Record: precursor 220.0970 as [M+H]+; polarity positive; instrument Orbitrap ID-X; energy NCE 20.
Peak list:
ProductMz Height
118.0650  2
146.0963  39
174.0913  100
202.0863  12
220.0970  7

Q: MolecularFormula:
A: C12H13NO3
Q: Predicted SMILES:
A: O=C(O)CN1C(=O)CCCc2ccccc21
